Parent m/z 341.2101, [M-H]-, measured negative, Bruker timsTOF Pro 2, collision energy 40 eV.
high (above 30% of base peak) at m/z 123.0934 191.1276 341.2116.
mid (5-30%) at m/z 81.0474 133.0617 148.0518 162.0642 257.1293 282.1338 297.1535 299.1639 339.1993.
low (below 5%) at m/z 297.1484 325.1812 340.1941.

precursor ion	C18H25N6O-
fragments	299.1639 C15H19N6O-, 257.1293 C13H15N5O-, 123.0934 C7H11N2-
neutral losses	C3H6 (propene) to 299.1639
formula	C18H26N6O
rdbe	9
groups	amide; tertiary amine; pyridine; piperazine; pyrazole
smiles	Cc1nn(C(C)C)cc1C(=O)Nc1ccc(N2CCN(C)CC2)nc1
